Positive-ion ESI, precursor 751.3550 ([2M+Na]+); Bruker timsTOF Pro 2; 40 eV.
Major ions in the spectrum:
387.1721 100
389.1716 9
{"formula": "C19H28N2O3S"}
